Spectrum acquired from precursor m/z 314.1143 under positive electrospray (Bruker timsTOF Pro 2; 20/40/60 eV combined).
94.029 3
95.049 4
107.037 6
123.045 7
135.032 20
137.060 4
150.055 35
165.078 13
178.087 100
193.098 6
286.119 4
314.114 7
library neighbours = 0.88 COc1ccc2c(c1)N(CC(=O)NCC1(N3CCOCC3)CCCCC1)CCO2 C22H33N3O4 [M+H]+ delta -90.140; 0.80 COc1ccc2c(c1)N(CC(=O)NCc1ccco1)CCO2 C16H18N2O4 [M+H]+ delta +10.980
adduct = [M+H]+
neutral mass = 313.1063
formula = C16H15N3O4
smiles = COc1ccc2c(c1)N(Cc1nc(-c3ccco3)no1)CCO2
